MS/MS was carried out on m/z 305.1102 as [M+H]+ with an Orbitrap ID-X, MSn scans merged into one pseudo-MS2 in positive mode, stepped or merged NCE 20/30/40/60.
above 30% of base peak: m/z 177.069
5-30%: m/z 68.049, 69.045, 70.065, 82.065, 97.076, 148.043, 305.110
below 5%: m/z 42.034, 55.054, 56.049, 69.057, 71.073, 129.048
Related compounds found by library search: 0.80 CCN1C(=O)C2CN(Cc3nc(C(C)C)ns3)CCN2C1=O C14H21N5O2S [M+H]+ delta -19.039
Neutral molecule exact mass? 304.1028
Formula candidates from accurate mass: C11H20N4O2S2 (+0.5 ppm), C9H22FN2O4PS (+2.4 ppm), C11H15ClF2N6 (+4.8 ppm); 24 CHNOPSFCl formulas within 5 ppm
Based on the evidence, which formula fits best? C11H20N4O2S2
Determine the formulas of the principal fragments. 177.069 C6H13N2O2S+; 82.065 C5H8N+; 70.065 C4H8N+
Any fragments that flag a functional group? 70.065 = pyrrolinium (proline/pyrrolidine immonium)
Can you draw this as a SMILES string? n1c(C(C)C)nsc1CN1CCC(NS(C)(=O)=O)C1
